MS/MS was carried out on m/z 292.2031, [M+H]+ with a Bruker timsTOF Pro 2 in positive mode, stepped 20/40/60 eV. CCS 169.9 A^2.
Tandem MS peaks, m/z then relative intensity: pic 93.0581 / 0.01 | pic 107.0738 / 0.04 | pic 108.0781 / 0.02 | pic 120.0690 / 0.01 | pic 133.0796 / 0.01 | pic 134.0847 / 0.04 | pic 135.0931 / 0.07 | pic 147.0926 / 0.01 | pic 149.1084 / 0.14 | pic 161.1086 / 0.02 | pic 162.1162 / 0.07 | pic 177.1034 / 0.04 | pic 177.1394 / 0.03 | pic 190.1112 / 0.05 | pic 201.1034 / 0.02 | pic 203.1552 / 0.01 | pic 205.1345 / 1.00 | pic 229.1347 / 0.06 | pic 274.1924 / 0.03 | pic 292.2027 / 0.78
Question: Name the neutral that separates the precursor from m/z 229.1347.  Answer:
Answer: C2H9NO
Question: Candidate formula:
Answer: C16H25N3O2
Question: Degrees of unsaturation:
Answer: 6
Question: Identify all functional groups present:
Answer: amide, alcohol, aniline nitrogen, pyridine, piperidine
Question: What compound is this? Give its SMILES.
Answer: CCc1cc(N2CCCC(O)(CC(=O)N(C)C)C2)ccn1
